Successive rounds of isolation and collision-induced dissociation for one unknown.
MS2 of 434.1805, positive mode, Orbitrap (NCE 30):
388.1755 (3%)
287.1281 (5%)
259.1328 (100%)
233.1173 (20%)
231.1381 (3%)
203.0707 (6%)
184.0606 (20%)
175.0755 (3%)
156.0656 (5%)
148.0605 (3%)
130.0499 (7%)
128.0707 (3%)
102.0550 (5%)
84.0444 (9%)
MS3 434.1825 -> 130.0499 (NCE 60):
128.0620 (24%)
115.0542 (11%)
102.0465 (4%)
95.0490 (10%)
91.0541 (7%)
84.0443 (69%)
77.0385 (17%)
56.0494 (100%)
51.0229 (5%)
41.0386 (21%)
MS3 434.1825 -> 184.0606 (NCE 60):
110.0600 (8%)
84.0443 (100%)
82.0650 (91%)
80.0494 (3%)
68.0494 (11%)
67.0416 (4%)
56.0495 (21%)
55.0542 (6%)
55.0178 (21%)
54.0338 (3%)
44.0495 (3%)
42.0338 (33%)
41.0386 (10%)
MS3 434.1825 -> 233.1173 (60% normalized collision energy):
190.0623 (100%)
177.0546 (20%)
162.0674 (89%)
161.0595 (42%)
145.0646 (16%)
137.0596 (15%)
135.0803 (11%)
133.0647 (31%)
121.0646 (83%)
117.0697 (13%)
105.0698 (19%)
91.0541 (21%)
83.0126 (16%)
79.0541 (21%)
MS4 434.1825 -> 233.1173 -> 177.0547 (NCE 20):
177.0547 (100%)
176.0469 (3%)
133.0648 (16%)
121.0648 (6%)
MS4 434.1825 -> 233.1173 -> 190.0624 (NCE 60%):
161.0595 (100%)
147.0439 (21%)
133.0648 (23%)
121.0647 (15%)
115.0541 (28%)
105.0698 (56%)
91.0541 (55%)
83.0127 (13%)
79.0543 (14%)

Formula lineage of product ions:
C22H28NO8+ -(C17H20O5)-> C5H8NO3+
C22H28NO8+ -(C14H18O4)-> C8H10NO4+
C22H28NO8+ -(C8H11NO5)-> C14H17O3+ -(C4H8)-> C10H9O3+
C22H28NO8+ -(C8H11NO5)-> C14H17O3+ -(C3H7)-> C11H10O3+
ADDUCT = [M+H]+
FORMULA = C22H27NO8
SMILES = CCCCc1cc(=O)oc2c(C)c(OC(C)C(=O)NC(CCC(=O)O)C(=O)O)ccc12
NAME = EiM07-16994
